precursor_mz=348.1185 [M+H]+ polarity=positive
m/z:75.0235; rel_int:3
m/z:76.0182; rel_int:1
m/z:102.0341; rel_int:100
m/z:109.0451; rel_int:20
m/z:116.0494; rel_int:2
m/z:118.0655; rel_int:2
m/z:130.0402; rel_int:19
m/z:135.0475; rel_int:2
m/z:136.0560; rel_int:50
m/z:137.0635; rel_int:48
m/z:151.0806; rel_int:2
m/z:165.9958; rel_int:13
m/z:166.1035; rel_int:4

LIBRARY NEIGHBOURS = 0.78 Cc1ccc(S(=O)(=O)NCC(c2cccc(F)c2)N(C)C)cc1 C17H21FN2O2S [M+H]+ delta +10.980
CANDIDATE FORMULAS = C17H18FN3O2S (+2.4 ppm), C11H20F3N3O4S (-4.1 ppm), C13H27Cl2NO3S (+6.8 ppm), C9H17ClF3N7O2 (+8.0 ppm); 77 CHNOPSFCl formulas within 10 ppm
FORMULA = C17H18FN3O2S
DIAGNOSTIC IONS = 109.0451 = fluorobenzyl
SMILES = CN(C)C(CNS(=O)(=O)c1cccc(C#N)c1)c1cccc(F)c1
NAME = 3-cyano-N-[2-(dimethylamino)-2-(3-fluorophenyl)ethyl]benzene-1-sulfonamide
INSTRUMENT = Bruker timsTOF Pro 2
COLLISION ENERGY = 40 eV
CCS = 183.4
